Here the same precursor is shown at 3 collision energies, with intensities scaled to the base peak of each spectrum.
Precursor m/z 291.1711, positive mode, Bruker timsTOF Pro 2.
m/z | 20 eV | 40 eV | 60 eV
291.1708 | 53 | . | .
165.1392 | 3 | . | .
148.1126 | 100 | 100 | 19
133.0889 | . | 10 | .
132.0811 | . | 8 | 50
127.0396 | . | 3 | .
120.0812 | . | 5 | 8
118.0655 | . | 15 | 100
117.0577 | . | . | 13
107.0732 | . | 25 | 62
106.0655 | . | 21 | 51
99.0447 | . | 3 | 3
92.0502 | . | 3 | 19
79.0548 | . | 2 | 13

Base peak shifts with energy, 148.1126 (C10H14N+) first, then 118.0655 (C8H8N+) at the top of the ramp.
- Which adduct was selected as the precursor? [M+H]+
- Which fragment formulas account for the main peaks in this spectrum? 148.1126 C10H14N+, 133.0889 C9H11N+, 132.0811 C9H10N+, 118.0655 C8H8N+, 107.0732 C7H9N+, 106.0655 C7H8N+, 92.0502 C6H6N+
- What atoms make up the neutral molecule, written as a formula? C16H22N2O3
- What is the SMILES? COC(=O)C1CC1C(=O)NC(c1ncccc1C)C(C)C
